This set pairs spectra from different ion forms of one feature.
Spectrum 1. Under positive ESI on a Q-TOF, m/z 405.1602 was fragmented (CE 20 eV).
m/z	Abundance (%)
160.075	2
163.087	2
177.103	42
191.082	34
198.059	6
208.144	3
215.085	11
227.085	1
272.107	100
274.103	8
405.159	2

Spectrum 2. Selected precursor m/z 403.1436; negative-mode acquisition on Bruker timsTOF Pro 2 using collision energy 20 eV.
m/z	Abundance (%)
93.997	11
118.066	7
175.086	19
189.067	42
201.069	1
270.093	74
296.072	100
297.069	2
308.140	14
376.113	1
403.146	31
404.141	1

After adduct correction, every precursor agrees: 404.1529 from 405.1602 as [M+H]+; 404.1509 from 403.1436 as [M-H]-.
Q: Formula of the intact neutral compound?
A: C19H24N4O4S
Q: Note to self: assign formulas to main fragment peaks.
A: from the [M+H]+ precursor, 272.107 C11H18N3O3S+; 198.059 C9H12NO2S+; 191.082 C10H11N2O2+; 177.103 C10H13N2O+
Q: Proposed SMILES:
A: CNS(=O)(=O)Cc1ccc(CNC(=O)CNC(=O)NCc2ccccc2)cc1
Q: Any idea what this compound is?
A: 2-[(benzylcarbamoyl)amino]-N-({4-[(methylsulfamoyl)methyl]phenyl}methyl)acetamide
